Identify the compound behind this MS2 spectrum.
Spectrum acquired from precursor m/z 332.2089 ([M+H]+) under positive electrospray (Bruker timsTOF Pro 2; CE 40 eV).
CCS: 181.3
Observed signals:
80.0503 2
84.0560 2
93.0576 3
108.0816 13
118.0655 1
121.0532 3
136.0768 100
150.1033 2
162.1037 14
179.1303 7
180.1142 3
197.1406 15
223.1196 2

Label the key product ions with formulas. 197.1406 C9H17N4O+; 179.1303 C9H15N4+; 162.1037 C9H12N3+; 136.0768 C8H10NO+; 108.0816 C7H10N+
Empirical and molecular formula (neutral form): C17H25N5O2
Functional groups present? amide; alcohol
Give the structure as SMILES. CC(C)c1[nH]ccc1C(=O)NCC1CC(c2nncn2C)CC1O
